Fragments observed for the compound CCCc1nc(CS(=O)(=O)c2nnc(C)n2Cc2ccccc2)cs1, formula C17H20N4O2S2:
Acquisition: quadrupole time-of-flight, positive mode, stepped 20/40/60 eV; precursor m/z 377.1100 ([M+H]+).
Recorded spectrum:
peaks = [(70.9956,6),(91.0545,100),(140.0531,35),(230.1000,2),(244.0905,2),(313.1486,32),(377.1107,14)]
